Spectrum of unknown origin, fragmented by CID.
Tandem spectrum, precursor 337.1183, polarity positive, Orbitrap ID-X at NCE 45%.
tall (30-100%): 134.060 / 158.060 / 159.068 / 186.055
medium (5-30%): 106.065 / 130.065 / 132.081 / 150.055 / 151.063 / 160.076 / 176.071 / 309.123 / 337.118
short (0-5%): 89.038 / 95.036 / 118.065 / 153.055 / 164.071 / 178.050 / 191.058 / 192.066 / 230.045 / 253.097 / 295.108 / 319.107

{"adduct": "[M+H]+", "formula": "C19H16N2O4", "smiles": "Cn1c(=O)cc(C(=O)Nc2ccc3c(c2)OCCO3)c2ccccc21", "name": "CeMMEC13"}
